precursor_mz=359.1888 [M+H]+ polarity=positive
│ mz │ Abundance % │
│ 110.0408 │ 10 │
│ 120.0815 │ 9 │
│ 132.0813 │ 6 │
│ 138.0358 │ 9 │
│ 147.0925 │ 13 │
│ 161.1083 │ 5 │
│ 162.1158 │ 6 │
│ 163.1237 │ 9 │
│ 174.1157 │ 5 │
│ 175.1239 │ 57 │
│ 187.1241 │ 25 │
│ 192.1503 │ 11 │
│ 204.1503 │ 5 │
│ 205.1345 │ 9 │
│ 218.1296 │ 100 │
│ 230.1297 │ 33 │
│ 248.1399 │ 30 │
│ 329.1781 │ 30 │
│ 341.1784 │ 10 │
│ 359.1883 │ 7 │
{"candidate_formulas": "C11H25ClF2N8O (+2.0 ppm), C19H23FN4O2 (+2.8 ppm), C9H21F3N10O2 (+4.0 ppm), C11H27FN6O4S (+4.7 ppm), C16H27FN4O2S (-6.6 ppm); 59 CHNOPSFCl formulas within 10 ppm", "formula": "C19H23FN4O2", "fragments": "341.1784 C19H22FN4O+, 329.1781 C18H22FN4O+, 248.1399 C13H18N3O2+", "smiles": "CCn1cnc2c1CCN(C(=O)Cc1ccc(F)cn1)C21CCOCC1", "instrument": "Bruker timsTOF Pro 2", "collision_energy": "40 eV", "ccs": "183.6"}
